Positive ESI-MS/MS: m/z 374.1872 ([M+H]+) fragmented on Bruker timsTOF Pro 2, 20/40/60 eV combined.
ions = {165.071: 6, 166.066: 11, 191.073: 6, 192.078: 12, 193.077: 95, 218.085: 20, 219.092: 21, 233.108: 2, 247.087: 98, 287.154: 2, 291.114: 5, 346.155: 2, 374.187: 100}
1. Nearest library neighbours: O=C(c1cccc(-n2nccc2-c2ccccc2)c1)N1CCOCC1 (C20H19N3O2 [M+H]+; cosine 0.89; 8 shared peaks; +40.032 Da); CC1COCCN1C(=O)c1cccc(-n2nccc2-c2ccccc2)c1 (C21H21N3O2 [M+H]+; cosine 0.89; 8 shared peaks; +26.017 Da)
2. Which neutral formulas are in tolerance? C21H28NO3P (-2.0 ppm), C23H23N3O2 (+2.4 ppm), C14H26F3N3O5 (-6.8 ppm); 67 CHNOPSFCl formulas within 10 ppm
3. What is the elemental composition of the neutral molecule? C23H23N3O2
4. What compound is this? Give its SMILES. O=C(c1cccc(-n2nccc2-c2ccccc2)c1)N1CCOC2(CCC2)C1
